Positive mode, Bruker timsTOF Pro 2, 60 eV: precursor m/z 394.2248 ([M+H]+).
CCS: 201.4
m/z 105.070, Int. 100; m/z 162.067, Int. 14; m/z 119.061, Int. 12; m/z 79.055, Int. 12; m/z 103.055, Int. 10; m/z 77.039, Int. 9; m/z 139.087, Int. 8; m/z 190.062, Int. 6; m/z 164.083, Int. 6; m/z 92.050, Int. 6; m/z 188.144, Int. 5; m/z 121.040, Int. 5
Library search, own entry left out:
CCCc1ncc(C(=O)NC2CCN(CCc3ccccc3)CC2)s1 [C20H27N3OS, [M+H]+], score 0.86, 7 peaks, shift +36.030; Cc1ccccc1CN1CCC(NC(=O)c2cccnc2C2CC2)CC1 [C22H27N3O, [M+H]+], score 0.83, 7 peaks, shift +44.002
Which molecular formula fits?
C22H27N5O2
Key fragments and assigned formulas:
162.067 C8H8N3O+; 119.061 C7H7N2+; 105.070 C8H9+
Annotation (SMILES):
Cn1nc(-c2ccco2)cc1NC(=O)NC1CCN(CCc2ccccc2)CC1
